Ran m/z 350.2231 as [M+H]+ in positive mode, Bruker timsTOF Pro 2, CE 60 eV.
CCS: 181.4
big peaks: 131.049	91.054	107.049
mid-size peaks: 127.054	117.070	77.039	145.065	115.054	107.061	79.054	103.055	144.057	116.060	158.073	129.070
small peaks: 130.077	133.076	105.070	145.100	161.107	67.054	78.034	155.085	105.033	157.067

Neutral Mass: 349.2154
Fragments: 131.049 C9H7O+; 107.049 C7H7O+; 91.054 C7H7+
Formula: C22H27N3O
Groups: secondary amine, benzene ring, pyridine, piperidine
Smiles: c1ccc(N2CCC(NC3CC4(CCC4)Oc4ccccc43)CC2)nc1
Name: N-{3,4-dihydrospiro[1-benzopyran-2,1'-cyclobutan]-4-yl}-1-(pyridin-2-yl)piperidin-4-amine
